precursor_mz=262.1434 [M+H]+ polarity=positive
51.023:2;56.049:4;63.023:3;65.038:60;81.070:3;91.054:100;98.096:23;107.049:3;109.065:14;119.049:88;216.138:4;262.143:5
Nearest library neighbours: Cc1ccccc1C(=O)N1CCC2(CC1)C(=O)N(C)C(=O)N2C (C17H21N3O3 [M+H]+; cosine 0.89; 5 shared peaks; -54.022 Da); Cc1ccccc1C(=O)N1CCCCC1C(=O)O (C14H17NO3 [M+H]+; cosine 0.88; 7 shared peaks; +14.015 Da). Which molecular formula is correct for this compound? C15H19NO3. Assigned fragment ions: 119.049 C8H7O+, 91.054 C7H7+, 65.038 C5H5+. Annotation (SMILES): Cc1ccccc1C(=O)NC1(C(=O)O)CCCCC1. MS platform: Orbitrap ID-X, MSn scans merged into one pseudo-MS2. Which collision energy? merged NCE 15/20/40/60.
